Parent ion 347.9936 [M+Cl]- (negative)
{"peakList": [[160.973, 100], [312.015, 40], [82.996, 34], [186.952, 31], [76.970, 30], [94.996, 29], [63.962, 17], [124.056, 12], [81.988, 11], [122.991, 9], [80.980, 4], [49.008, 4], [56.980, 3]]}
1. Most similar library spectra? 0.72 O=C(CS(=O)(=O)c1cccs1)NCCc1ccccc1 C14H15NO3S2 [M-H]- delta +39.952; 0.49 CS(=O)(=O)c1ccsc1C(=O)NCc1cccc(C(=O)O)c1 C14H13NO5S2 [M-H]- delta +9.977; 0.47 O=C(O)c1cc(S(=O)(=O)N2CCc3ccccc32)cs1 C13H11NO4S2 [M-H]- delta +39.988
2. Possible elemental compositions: C13H12FNO3S2 (-0.2 ppm), C11H6F3N5OS (-1.0 ppm), C8H13ClFN5OS2 (+2.5 ppm); 37 CHNOPSFCl formulas within 5 ppm
3. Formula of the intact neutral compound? C13H12FNO3S2
4. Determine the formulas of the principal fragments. 186.952 C6H3O3S2-, 82.996 C4H3S-, 76.970 CHO2S-
5. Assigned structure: Fc1ccc(C)c(NC(=O)CS(=O)(=O)c2cccs2)c1
6. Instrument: Orbitrap ID-X, MSn scans merged into one pseudo-MS2
7. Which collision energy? merged NCE 15/20/40/60
